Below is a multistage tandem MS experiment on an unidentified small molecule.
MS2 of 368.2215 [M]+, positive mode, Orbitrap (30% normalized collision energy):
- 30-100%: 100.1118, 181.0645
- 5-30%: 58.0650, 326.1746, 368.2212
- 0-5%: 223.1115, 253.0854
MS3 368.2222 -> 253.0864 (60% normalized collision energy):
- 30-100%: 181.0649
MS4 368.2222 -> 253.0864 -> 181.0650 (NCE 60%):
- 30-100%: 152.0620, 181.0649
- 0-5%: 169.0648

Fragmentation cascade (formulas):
C23H30NO3+ -(C7H17N)-> C16H13O3+ -(C3H4O2)-> C13H9O+
FORMULA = C23H30NO3+
SMILES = c1cccc2c1C(C(=O)OCC[N+](C)(C(C)C)C(C)C)c1ccccc1O2
NAME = propantheline
